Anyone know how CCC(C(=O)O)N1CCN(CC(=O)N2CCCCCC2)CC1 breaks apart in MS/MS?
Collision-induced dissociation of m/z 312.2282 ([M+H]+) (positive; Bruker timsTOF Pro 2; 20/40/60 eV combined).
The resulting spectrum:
INTENSE, 30-100% at m/z 98.0856 [C5H10N2+] / 185.1295 [C9H17N2O2+] / 312.2289 [C16H30N3O3+].
MODERATE, 5-30% at m/z 139.1240 [C8H15N2+] / 266.2235 [C15H28N3O+].
FAINT, 0-5% at m/z 83.0614 [C4H7N2+] / 97.0769 [C5H9N2+] / 141.1398 [C8H17N2+].
CCS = 180.3
